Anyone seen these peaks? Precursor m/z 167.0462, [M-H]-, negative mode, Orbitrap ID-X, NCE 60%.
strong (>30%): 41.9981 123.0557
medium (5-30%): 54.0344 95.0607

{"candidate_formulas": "C7H8N2O3 (-0.1 ppm), C5H10F2N2S (+1.2 ppm)", "formula": "C7H8N2O3", "precursor_ion": "C7H7N2O3-", "diagnostic_ions": "41.9981 = cyanate", "smiles": "Cc1nc(C(=O)O)c(=O)[nH]c1C"}
